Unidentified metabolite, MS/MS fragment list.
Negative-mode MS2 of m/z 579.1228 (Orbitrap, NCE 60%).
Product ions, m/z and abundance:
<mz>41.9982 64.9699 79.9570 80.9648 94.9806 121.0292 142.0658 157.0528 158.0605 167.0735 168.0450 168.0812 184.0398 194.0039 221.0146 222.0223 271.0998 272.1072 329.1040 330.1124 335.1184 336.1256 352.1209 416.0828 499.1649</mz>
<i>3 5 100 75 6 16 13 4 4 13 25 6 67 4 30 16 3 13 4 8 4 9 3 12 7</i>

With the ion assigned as [M-H]-, the free molecule has mass 579.1228 + 1.0073 = 580.1301.
Formula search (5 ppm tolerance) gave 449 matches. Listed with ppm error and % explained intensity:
C22H22F2N8O7S +0.1 ppm, 100%
C30H26F2N2O4S2 -0.2 ppm, 100%
C21H28F3N6O4PS2 -0.4 ppm, 100%
C32H24N2O7S -0.6 ppm, 100%
Coverage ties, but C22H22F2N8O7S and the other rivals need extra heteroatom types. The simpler C32H24N2O7S is right (-0.6 ppm; RDBE 22).
Can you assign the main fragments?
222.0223 C10H8NO3S-, loss of C22H15NO4
221.0146 C10H7NO3S-, loss of C22H16NO4
168.0450 C11H6NO-, loss of C21H17NO6S
80.9648 HO3S-, loss of C32H22N2O4
79.9570 O3S-, loss of C32H23N2O4; SO3 radical anion
Annotated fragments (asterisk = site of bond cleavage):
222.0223 *Nc1cccc2cccc(S(=O)(=O)O)c12
221.0146 *Nc1cccc2cccc(S(=O)(=O)O)c12
168.0450 *C(=O)Nc1cccc2cccc(*)c12
80.9648 *S(=O)(=O)O
The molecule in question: DRI-C21045 (C32H24N2O7S), SMILES COC(=O)c1ccc(C(=O)Nc2ccc(-c3ccc(C(=O)Nc4cccc5cccc(S(=O)(=O)O)c45)cc3)cc2)cc1.
